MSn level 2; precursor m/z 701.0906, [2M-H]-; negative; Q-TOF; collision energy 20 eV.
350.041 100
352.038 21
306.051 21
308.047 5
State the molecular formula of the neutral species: C14H13ClF3NO4. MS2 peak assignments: 306.051 C13H12ClF3NO2-. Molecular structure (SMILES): c1c(C(=O)N2CCC(C(=O)O)(C(F)(F)F)C2)ccc(Cl)c1OC.
